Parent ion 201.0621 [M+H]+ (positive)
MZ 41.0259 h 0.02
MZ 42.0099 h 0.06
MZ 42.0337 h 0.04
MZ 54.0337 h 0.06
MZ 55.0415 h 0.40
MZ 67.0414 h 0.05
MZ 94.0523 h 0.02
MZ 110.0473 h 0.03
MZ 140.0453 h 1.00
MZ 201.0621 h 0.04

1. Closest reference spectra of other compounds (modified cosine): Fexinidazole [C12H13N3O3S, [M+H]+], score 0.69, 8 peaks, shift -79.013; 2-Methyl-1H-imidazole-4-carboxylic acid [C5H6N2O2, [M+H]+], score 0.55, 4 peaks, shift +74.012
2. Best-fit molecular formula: C6H8N4O4
3. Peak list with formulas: 140.0453 C5H6N3O2+; 110.0473 C5H6N2O+; 42.0099 C2H2O+
4. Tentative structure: Cn1c([N+](=O)[O-])cnc1COC(N)=O
5. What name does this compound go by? ronidazole
6. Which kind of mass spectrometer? Orbitrap ID-X
7. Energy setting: merged NCE 15/20/60
